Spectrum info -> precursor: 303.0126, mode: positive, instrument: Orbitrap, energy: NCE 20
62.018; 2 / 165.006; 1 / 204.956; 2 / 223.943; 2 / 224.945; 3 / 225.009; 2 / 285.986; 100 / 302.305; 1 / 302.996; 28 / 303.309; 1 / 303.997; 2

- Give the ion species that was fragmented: [M+H]+
- Which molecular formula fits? C14H11BrN2O
- Best-matching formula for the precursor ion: C14H12BrN2O+
- Peak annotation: 285.986 C14H9BrNO+
- What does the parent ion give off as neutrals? H3N (ammonia) to 285.986
- Enter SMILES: O=C1NC(c2cccc(Br)c2)Nc2ccccc21
- What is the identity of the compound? 2-(3-bromophenyl)-2,3-dihydro-1H-quinazolin-4-one
